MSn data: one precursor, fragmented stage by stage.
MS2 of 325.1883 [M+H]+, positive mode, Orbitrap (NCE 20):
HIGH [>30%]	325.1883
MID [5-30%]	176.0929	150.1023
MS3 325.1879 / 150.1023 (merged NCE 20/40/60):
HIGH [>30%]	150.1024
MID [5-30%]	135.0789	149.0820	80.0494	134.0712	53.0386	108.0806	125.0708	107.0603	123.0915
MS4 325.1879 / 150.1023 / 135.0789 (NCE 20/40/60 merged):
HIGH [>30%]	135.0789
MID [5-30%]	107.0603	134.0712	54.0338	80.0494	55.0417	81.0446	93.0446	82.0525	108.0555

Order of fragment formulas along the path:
C16H21N8+, minus C8H9N5 gives C8H12N3+, minus CH3 gives C7H9N3+
Question: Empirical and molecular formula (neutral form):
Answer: C16H20N8
Question: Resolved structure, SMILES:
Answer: CCc1cnc(N2CCN(c3ncnc4c3ncn4C)CC2)nc1
